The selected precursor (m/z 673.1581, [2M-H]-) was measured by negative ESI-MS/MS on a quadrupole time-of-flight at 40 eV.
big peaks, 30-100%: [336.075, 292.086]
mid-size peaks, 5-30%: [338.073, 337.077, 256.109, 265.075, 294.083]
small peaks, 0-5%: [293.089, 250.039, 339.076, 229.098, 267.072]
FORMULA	C15H16ClN3O4
SMILES	COc1cc(C(=O)Nc2cnn(C(C)(C)C(=O)O)c2)ccc1Cl
